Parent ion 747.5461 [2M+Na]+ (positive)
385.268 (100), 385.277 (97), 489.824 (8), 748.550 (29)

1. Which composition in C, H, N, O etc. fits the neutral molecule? C19H34N6O
2. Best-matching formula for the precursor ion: C38H68N12NaO2+
3. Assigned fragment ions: 385.268 C19H34N6NaO+
4. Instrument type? Bruker timsTOF Pro 2
5. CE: 20 eV
6. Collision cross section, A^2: 288.3
